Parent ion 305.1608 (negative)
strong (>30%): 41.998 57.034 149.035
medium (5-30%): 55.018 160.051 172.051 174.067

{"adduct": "[M-H]-", "formula": "C15H22N4O3", "fragments": "174.067 C9H8N3O-, 172.051 C9H6N3O-, 160.051 C8H6N3O-, 57.034 C3H5O-, 55.018 C3H3O-, 41.998 CNO-", "smiles": "Cc1nc(N2CCOCC2)ccc1NC(=O)N1CC(CO)C1", "instrument": "Orbitrap ID-X", "collision_energy": "NCE 60"}
